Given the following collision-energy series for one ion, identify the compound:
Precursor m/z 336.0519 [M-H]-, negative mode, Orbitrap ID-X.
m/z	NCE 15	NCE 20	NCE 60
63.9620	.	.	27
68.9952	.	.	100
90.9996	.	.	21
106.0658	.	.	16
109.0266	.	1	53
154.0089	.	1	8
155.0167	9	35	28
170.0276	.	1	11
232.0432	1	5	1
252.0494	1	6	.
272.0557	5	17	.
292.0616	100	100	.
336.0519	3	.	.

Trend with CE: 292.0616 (C12H13F3NO2S-) dominant early, 68.9952 (CF3-) dominant late.
Assign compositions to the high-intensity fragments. 292.0616 C12H13F3NO2S-, 272.0557 C12H12F2NO2S-, 170.0276 C7H8NO2S-, 155.0167 C7H7O2S-, 109.0266 C4H4F3-, 90.9996 C3HF2O-, 68.9952 CF3-, 63.9620 O2S-
Molecular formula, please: C13H14F3NO4S
Structure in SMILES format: Cc1cccc(S(=O)(=O)N2CCC(C(=O)O)(C(F)(F)F)C2)c1
